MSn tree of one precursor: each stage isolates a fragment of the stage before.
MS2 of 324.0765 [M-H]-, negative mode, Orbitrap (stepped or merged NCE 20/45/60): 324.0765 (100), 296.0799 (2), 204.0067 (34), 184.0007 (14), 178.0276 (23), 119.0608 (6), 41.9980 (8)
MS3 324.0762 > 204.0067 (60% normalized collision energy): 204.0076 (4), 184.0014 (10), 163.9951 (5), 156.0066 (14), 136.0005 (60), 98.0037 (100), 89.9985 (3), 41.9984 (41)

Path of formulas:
C15H10F4N3O- -(C7H8N2)-> C8H2F4NO-
Molecular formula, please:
C15H11F4N3O
Structure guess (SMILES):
O=C(Nc1ccc(F)c(C(F)(F)F)c1)c1cc(C2CC2)ncn1
Name:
6-Cyclopropyl-N-[4-fluoro-3-(trifluoromethyl)phenyl]pyrimidine-4-carboxamide
